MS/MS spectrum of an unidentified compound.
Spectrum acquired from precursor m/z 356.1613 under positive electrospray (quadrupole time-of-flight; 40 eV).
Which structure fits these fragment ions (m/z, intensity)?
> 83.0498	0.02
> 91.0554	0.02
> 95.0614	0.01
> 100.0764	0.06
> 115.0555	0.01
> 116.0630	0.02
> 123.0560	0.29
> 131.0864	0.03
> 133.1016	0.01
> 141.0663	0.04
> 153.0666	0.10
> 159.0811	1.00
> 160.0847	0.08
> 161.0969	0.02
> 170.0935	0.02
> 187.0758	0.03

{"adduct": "[M+H]+", "neutral_mass": "355.1532", "precursor_ion": "C19H22N3O4+", "fragments": "187.0758 C12H11O2+, 159.0811 C11H11O+, 153.0666 C7H9N2O2+, 141.0663 C6H9N2O2+, 131.0864 C10H11+, 123.0560 C6H7N2O+, 100.0764 C5H10NO+", "formula": "C19H21N3O4", "rdbe": "11", "groups": "amide, benzene ring, furan", "smiles": "Cc1ccc2c(CC(=O)NC3(c4ncon4)CCOCC3)coc2c1C"}
